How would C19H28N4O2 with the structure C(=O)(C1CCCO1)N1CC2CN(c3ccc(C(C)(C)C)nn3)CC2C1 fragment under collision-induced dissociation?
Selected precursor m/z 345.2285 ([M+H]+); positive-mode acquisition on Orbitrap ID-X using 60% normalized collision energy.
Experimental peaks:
{44.050; 6 C2H6N+ / 71.049; 92 C4H7O+ / 107.049; 6 C7H7O+ / 126.091; 14 C7H12NO+ / 137.107; 8 C8H13N2+ / 202.134; 10 C12H16N3+ / 247.192; 100 C14H23N4+ / 345.228; 32 C19H29N4O2+}
